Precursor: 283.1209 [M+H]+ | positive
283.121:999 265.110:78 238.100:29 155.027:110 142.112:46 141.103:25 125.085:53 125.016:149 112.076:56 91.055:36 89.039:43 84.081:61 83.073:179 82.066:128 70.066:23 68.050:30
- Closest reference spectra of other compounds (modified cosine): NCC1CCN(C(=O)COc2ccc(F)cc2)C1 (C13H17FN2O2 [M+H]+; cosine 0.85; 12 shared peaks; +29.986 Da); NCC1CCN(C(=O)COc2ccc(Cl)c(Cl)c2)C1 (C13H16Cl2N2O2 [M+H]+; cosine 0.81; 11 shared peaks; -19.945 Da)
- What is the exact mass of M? 282.1135
- what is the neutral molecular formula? C14H19ClN2O2
- Substructure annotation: amide, primary amine, benzene ring, pyrrolidine, aryl chloride
- 2D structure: Cc1cc(OCC(=O)N2CCC(CN)C2)ccc1Cl
- Instrument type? Bruker timsTOF Pro 2
- CE: 20/40/60 eV combined
- CCS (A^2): 236.0
